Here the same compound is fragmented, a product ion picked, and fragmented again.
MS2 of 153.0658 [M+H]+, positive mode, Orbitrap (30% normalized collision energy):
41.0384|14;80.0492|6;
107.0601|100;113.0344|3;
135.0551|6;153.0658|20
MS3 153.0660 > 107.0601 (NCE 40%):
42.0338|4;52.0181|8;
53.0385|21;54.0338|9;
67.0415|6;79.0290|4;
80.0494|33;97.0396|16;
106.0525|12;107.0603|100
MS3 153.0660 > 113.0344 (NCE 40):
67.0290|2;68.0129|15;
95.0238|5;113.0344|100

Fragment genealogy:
C7H9N2O2+ -(CH2O2)-> C6H7N2+
C7H9N2O2+ -(C3H4)-> C4H5N2O2+
Formula: C7H8N2O2. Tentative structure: C=CCn1ccnc1C(=O)O.
